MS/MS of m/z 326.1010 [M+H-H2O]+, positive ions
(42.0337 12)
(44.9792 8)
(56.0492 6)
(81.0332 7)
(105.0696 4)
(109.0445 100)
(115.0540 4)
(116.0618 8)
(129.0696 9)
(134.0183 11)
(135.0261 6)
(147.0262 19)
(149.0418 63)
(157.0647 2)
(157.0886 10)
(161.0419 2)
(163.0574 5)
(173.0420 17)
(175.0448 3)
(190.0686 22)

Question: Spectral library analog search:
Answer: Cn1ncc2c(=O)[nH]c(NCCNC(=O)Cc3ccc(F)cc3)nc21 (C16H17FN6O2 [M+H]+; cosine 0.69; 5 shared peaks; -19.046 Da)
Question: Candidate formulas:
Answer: C19H18FNO2S (+0.2 ppm), C14H21F4NS2 (-2.5 ppm), C16H16F3NO4 (+3.3 ppm), C14H13N7O4 (+4.0 ppm), C12H15F2N7OS (+4.7 ppm); 37 CHNOPSFCl formulas within 5 ppm
Question: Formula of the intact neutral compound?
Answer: C19H18FNO2S
Question: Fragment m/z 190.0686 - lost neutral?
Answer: C8H5FO
Question: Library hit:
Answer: N-[2-(1-benzothiophen-2-yl)-2-hydroxypropyl]-2-(4-fluorophenyl)acetamide
Question: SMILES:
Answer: CC(O)(CNC(=O)Cc1ccc(F)cc1)c1cc2ccccc2s1
Question: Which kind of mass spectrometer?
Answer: Orbitrap ID-X
Question: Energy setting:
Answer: NCE 60%
